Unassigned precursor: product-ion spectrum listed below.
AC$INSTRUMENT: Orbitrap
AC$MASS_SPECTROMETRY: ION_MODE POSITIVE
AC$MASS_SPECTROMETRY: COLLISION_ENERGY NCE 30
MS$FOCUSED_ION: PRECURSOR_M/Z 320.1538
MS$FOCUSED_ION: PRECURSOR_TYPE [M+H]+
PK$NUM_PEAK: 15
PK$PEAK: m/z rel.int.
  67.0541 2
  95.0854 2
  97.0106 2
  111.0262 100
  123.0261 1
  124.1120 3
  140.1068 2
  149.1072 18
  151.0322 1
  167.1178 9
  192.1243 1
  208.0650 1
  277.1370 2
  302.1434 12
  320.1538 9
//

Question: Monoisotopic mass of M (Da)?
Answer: 319.1467
Question: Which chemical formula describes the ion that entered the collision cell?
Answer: C15H22N5OS+
Question: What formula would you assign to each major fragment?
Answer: 302.1434 C15H20N5S+, 124.1120 C8H14N+, 111.0262 C6H7S+
Question: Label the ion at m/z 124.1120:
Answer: C8H14N+
Question: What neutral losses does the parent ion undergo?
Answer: H2O (water) to 302.1434
Question: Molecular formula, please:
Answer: C15H21N5OS
Question: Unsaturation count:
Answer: 8
Question: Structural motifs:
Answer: alcohol; aniline nitrogen; pyrrolidine; thiophene
Question: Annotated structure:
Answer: c1csc(CCn2nnnc2N2CC3CCC(O)CC3C2)c1
